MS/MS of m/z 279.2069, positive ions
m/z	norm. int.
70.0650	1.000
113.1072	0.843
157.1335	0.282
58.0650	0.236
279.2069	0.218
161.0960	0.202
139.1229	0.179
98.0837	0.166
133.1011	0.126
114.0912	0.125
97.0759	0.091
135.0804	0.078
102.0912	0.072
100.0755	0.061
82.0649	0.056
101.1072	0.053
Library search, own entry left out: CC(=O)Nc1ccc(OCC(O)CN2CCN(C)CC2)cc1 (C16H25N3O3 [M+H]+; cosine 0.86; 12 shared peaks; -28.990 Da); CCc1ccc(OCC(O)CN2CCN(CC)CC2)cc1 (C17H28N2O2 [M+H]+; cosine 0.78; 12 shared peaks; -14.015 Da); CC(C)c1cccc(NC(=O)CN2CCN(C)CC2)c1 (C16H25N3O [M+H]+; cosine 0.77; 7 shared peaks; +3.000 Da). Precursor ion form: [M+H]+. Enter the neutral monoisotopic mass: 278.1994. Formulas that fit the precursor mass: C16H26N2O2 (+0.7 ppm), C9H26N8S (-1.8 ppm), C11H27ClN6 (+3.8 ppm); 4 CHNOPSFCl formulas within 5 ppm. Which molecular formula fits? C16H26N2O2. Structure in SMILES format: c1ccc(C)c(C)c1OCC(O)CN1CCN(C)CC1. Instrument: Orbitrap ID-X. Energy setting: NCE 45%.
